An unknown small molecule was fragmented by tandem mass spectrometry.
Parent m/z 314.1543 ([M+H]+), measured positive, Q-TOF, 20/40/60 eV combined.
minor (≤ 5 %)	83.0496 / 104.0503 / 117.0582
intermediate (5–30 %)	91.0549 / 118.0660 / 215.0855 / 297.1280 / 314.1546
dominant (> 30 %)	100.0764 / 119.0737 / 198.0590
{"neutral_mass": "313.1460", "precursor_ion": "C14H24N3O3S+", "fragments": "198.0590 C9H12NO2S+, 119.0737 C8H9N+, 100.0764 C5H10NO+", "diagnostic_ions": "91.0549 = benzyl/tropylium", "formula": "C14H23N3O3S", "rdbe": "5", "groups": "amide, primary amine, aniline nitrogen, sulfonamide, benzene ring", "smiles": "CC(N)CCC(=O)NC(C)c1ccccc1NS(C)(=O)=O"}
